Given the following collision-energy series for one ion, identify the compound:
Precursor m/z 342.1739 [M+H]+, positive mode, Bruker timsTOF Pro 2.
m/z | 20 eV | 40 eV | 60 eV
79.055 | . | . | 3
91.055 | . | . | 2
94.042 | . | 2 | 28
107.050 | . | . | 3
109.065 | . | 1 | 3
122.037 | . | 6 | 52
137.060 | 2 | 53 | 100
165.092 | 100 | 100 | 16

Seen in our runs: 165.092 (C10H13O2+) tops the low-energy scan, 137.060 (C8H9O2+) tops the high-energy scan.
FRAGMENTS: 165.092 C10H13O2+, 137.060 C8H9O2+, 122.037 C7H6O2+, 94.042 C6H6O+
FORMULA: C17H27NO4S
SMILES: CCOc1cc(CN2CCC(C)(C)S(=O)(=O)CC2)ccc1OC
NAME: 4-[(3-ethoxy-4-methoxyphenyl)methyl]-7,7-dimethyl-1lambda6,4-thiazepane-1,1-dione
